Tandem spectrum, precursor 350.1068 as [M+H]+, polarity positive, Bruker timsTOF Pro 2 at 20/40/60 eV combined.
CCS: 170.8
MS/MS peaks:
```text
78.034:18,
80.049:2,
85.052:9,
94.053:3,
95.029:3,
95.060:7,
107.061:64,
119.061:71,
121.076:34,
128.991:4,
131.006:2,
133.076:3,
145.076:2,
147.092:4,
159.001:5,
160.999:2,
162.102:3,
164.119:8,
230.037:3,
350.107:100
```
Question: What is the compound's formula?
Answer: C17H17ClFN3O2
Question: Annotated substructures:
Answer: amide, aniline nitrogen, benzene ring, pyridine, piperazine, aryl fluoride, aryl chloride
Question: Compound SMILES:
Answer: O=C(COc1ccc(F)cc1Cl)N1CCN(c2ccccn2)CC1
